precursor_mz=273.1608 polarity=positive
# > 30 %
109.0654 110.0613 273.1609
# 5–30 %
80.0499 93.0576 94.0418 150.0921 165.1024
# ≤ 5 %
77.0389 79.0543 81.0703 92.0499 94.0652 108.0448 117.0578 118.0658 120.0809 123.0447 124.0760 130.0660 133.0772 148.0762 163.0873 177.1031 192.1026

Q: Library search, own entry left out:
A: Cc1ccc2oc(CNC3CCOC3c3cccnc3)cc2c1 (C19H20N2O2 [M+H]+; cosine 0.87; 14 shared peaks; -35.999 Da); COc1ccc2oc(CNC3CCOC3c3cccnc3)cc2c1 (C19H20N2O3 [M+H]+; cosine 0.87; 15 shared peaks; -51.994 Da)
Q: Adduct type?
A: [M+H]+
Q: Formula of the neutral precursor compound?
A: C16H20N2O2
Q: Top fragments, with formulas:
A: 165.1024 C9H13N2O+; 150.0921 C9H12NO+; 110.0613 C6H8NO+; 109.0654 C7H9O+; 94.0418 C6H6O+; 93.0576 C6H7N+; 92.0499 C6H6N+; 80.0499 C5H6N+
Q: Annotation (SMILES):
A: CCc1ccc(CNC2CCOC2c2cccnc2)o1
Q: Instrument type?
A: Bruker timsTOF Pro 2
Q: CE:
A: stepped 20/40/60 eV
